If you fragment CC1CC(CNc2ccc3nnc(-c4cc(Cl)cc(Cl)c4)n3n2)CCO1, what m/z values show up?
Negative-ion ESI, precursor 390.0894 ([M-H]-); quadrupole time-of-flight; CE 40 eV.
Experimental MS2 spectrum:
dominant [above 30% of base peak]: [262.9898]
intermediate [5-30%]: [228.0210, 234.9832, 278.0011, 390.0931]
minor [below 5%]: [183.9723, 199.0072, 235.9795, 250.9891, 265.0047]
Collision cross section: 190.8
